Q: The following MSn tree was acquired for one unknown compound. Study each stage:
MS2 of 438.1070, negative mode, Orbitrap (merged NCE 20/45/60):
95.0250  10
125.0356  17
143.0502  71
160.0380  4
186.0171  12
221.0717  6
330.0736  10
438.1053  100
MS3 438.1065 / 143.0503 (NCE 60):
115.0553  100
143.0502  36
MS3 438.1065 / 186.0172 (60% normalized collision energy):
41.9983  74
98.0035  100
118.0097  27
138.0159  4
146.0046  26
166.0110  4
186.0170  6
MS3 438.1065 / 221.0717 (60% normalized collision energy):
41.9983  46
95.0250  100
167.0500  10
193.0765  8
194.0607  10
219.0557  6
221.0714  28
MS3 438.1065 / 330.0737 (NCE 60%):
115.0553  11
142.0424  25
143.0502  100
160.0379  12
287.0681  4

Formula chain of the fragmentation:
C23H15F3N3O3-, minus C13H8F3N3O2 gives C10H7O-
C23H15F3N3O3-, minus C15H12N2O2 gives C8H3F3NO-
C23H15F3N3O3-, minus C9H6F3NO2 gives C14H9N2O-
Precursor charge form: [M-H]-. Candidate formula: C23H16F3N3O3. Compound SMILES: O=C(Nc1cccc(C(F)(F)F)c1)c1cccc2cc(Oc3cc(CO)ncn3)ccc12.
